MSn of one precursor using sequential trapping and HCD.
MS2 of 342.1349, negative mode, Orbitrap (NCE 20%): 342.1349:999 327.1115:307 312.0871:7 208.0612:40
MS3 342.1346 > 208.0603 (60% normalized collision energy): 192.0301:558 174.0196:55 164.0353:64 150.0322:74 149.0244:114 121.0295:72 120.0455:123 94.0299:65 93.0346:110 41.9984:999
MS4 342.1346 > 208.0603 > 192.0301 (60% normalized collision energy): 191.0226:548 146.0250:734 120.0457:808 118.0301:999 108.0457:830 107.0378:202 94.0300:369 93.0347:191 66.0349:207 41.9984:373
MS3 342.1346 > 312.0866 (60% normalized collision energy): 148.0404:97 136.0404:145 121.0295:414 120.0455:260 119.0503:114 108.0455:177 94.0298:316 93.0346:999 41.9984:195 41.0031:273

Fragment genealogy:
C19H20NO5- -(C9H10O)-> C10H10NO4- -(CH4)-> C9H6NO4-
C19H20NO5- -(C2H6)-> C17H14NO5-
1. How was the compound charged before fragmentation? [M-H]-
2. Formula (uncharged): C19H21NO5
3. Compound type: Phenylpropanoids and polyketides / Cinnamic acids and derivatives
4. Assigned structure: COc1cc(C=CC(=O)NCCc2ccc(O)cc2)cc(OC)c1O
5. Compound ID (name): N-Trans-Sinapoyltyramine
